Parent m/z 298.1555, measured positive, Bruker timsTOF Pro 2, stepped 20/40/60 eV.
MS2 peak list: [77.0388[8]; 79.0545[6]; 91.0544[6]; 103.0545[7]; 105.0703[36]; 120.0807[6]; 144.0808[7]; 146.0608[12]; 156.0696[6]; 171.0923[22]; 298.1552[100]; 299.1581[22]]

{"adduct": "[M+H-H2O]+", "formula": "C17H21N3O3", "smiles": "N(Cc1cccc(CO)c1)C(=O)C1CCCOC1c1cn[nH]c1"}
